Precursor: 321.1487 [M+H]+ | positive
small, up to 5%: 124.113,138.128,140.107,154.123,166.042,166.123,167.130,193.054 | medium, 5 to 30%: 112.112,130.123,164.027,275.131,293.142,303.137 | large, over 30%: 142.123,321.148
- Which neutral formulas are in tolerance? C16H21ClN4O (+3.2 ppm), C11H18F6N4 (-6.7 ppm), C13H25ClN4OS (-7.3 ppm); 44 CHNOPSFCl formulas within 10 ppm
- Chemical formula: C16H21ClN4O
- Peak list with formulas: 303.137 C16H20ClN4+, 142.123 C8H16NO+, 112.112 C7H14N+
- Rings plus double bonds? 8
- Library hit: (1-{[1-(4-chlorophenyl)-1H-1,2,3-triazol-4-yl]methyl}-2-ethylpyrrolidin-2-yl)methanol
- What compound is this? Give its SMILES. CCC1(CO)CCCN1Cc1cn(-c2ccc(Cl)cc2)nn1
- Which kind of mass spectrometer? Bruker timsTOF Pro 2
- Which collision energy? 20 eV
- Collision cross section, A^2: 180.8
